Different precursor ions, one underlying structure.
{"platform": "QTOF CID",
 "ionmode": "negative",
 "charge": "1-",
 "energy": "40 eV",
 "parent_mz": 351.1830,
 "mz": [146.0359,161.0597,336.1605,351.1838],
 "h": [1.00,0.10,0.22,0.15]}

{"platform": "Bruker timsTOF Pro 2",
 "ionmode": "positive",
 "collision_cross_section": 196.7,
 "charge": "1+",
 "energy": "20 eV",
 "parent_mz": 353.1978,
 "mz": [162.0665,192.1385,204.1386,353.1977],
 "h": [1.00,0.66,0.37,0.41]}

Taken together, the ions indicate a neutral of 352.1903 from 351.1830 as [M-H]-; 352.1905 from 353.1978 as [M+H]+.
- MolecularFormula: C20H24N4O2
- Major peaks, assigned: from the [M-H]- precursor, 336.1605 C19H20N4O2-, 146.0359 C7H4N3O-
- SMILES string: COc1cccc(C2CCN(Cc3nc4ccc(OC)nc4[nH]3)CC2)c1
- Proper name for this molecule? 1-({5-methoxy-3H-imidazo[4,5-b]pyridin-2-yl}methyl)-4-(3-methoxyphenyl)piperidine
